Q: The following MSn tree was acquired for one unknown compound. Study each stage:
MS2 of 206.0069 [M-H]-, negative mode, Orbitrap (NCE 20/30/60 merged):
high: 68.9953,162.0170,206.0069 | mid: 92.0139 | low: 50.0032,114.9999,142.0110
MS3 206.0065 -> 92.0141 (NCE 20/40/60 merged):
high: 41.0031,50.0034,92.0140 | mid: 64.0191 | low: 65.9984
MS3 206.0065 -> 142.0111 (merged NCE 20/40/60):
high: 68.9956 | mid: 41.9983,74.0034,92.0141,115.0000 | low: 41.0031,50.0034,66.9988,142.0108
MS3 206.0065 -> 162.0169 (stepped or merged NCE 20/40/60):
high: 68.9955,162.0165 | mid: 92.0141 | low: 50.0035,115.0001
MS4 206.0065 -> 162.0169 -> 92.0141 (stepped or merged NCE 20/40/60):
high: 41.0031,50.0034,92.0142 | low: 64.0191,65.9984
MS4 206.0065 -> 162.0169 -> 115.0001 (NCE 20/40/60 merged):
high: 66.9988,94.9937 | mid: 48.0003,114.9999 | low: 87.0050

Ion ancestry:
C7H3F3NO3- -(C2HF3O2)-> C5H2NO-
C7H3F3NO3- -(CHFO2)-> C6H2F2NO-
C7H3F3NO3- -(CO2)-> C6H3F3NO- -(CHF3)-> C5H2NO-
C7H3F3NO3- -(CO2)-> C6H3F3NO- -(CH2FN)-> C5HF2O-
- What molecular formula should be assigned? C7H4F3NO3
- Compound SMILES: O=C(O)c1ccc(C(F)(F)F)[nH]c1=O
